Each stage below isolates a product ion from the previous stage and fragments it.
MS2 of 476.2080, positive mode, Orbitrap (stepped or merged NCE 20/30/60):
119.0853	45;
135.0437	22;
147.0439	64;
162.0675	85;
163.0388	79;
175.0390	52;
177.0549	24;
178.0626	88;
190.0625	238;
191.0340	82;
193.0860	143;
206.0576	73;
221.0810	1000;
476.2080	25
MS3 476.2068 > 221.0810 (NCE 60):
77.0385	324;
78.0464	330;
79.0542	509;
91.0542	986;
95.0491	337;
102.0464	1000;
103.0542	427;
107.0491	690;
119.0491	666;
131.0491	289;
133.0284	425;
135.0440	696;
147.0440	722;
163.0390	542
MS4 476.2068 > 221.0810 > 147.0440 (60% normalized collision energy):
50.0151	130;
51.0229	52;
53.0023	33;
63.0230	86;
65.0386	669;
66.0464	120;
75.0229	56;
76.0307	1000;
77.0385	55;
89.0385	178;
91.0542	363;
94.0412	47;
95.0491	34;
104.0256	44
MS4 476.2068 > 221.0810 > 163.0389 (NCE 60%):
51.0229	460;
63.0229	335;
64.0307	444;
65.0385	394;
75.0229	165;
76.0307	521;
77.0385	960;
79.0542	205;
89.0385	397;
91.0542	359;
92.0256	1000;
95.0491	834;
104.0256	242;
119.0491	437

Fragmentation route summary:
C28H30NO6+ -(C16H17NO2)-> C12H13O4+ -(C3H6O2)-> C9H7O2+
C28H30NO6+ -(C16H17NO2)-> C12H13O4+ -(C3H6O)-> C9H7O3+
adduct	[M+H]+
formula	C28H29NO6
smiles	COc1cc(C=Cc2ccc(NC(=O)C=Cc3cc(OC)c(OC)c(OC)c3)cc2)cc(OC)c1
name	STAT3-IN-1
